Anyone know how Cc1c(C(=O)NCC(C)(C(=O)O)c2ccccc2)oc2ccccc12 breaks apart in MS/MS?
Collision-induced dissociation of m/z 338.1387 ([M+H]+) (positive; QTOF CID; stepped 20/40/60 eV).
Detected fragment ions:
77.0389=56 C6H5+,103.0546=179 C8H7+,115.0547=26 C9H7+,131.0499=28 C9H7O+
159.0448=1000 C10H7O2+,188.0712=53 C11H10NO2+,292.1338=350 C19H18NO2+,320.1281=69 C20H18NO3+
